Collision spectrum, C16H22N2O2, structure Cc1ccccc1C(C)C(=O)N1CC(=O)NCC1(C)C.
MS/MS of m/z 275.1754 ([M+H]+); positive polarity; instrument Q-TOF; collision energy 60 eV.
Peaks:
91.054 999 C7H7+
119.086 634 C9H11+
117.070 433 C9H9+
103.054 235 C8H7+
77.039 227 C6H5+
104.062 217 C8H8+
115.055 139 C9H7+
93.070 89 C7H9+
